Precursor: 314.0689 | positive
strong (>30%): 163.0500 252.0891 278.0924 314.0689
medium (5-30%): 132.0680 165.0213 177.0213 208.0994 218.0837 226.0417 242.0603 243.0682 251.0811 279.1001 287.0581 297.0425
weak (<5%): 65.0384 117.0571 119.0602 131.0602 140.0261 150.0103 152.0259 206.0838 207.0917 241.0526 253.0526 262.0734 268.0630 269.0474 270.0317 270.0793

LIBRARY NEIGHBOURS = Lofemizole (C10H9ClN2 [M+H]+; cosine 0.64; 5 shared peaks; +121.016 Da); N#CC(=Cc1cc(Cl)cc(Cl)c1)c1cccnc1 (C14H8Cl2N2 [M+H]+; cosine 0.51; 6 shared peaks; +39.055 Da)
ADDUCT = [M+H]+
FORMULA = C16H12ClN3O2
PRECURSOR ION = C16H13ClN3O2+
FRAGMENTS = 297.0425 C16H10ClN2O2+; 279.1001 C16H13N3O2+; 278.0924 C16H12N3O2+
NEUTRAL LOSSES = H3N (ammonia) to 297.0425; Cl (a chlorine radical) to 279.1001; ClH (hydrogen chloride) to 278.0924
CLASS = Organoheterocyclic compounds > Azoles > Pyrazoles
SMILES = Nc1c(-c2ccc(Cl)cc2)cnn1-c1ccc(C(=O)O)cc1
INSTRUMENT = Orbitrap ID-X
COLLISION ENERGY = NCE 45%
